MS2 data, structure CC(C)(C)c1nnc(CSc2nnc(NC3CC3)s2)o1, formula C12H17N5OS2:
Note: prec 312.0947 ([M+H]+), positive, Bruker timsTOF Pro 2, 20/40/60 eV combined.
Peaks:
mz:
140.095,142.044,143.064,154.044,171.059,279.115,312.095
I(rel):
120,287,130,374,199,159,1000
Collision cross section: 176.7
